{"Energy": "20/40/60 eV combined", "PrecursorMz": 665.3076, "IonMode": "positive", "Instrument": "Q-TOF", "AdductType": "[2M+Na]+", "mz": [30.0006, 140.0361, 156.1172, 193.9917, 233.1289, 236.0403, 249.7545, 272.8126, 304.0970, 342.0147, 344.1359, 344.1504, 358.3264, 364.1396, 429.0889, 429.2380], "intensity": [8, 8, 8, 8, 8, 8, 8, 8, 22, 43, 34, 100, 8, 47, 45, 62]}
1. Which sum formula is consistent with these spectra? C17H23NO5
2. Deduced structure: COC(=O)C1CC(O)CN1C(=O)CCOc1cccc(C)c1C
